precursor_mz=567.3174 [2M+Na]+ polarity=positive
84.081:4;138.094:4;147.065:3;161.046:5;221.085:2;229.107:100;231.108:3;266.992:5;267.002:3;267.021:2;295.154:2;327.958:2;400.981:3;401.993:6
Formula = C15H20N4O
Fragments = 229.107 C10H14N4NaO+; 161.046 C7H5N4O+; 84.081 C5H10N+
Groups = amide; pyrrolidine
Smiles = C1=CC2CC1C(C(=O)N1CCCC1Cn1ccnn1)C2
Instrument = Bruker timsTOF Pro 2
Collision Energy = 60 eV
Ccs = 230.5
